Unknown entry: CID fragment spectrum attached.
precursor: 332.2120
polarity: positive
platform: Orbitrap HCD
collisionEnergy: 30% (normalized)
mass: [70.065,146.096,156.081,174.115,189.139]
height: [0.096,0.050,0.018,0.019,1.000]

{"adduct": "[M+H]+", "neutral_mass": "331.2048", "formula": "C22H25N3", "rdbe": "12", "class": "Diazinanes / Piperazines", "smiles": "n1c(CCN2CCN(c3cccc(C)c3)CC2)ccc2ccccc12", "name": "Centhaquine"}
